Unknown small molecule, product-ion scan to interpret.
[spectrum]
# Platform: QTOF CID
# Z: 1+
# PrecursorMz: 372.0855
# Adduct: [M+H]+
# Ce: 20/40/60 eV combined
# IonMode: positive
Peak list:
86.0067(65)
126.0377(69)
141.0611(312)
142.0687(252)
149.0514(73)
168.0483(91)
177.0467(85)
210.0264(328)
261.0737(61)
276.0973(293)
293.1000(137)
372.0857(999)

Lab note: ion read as [M+H]+, so M = 372.0855 - 1.0073 = 371.0782 Da.
Formula: C15H18FN3O3S2, +2.3 ppm, RDBE 8 (one of 132 candidates at 10 ppm).
Fragment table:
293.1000 C14H16FN3OS+, loss of CH3O2S
276.0973 C14H15FN3S+, loss of CH4O3S
168.0483 C8H10NOS+, loss of C7H9FN2O2S
142.0687 C7H12NS+, loss of C8H7FN2O3S
141.0611 C7H11NS+, loss of C8H8FN2O3S
126.0377 C6H8NS+, loss of C9H11FN2O3S
It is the C15H18FN3O3S2 compound drawn as CC(C)(C)c1ncc(C(=O)Nc2ccc(F)cc2NS(C)(=O)=O)s1.
